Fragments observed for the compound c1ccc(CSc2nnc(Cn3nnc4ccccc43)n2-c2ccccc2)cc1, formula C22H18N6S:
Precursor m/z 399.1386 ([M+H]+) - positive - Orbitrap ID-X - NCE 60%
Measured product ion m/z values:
Peak m/z,Rel. Int.,annotation
65.0382,4,
91.0538,100,C7H7+
148.0752,3,
149.0164,6,
190.0431,9,C9H8N3S+
